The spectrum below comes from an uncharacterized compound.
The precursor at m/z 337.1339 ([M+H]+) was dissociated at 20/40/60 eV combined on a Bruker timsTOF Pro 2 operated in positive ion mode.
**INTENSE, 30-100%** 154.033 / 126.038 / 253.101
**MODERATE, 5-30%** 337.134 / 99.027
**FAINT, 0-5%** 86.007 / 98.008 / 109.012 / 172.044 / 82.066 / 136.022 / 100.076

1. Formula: C15H20N4O3S
2. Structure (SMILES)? COC1CC(c2nc(C)no2)N(C(=O)c2ncsc2C(C)C)C1
